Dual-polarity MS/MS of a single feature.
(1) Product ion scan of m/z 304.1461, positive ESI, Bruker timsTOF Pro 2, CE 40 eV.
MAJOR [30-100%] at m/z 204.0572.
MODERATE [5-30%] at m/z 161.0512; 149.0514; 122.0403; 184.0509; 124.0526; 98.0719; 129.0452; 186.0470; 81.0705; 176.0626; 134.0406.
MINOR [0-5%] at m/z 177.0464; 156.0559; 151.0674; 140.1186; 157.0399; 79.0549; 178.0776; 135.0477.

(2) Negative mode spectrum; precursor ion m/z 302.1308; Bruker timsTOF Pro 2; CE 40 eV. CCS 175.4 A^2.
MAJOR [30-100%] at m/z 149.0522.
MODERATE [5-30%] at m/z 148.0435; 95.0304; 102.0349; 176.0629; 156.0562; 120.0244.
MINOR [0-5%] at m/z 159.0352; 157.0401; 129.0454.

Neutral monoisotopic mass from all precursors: 303.1388 from 304.1461 as [M+H]+, 303.1381 from 302.1308 as [M-H]-.
formula: C16H18FN3O2
fragments: from the [M+H]+ precursor, 204.0572 C10H7FN3O+; 186.0470 C10H5FN3+; 184.0509 C10H6N3O+; 161.0512 C9H6FN2+; 81.0705 C6H9+
smiles: CC(O)(C(=O)Nc1cnn(-c2ccccc2F)c1)C1CCC1
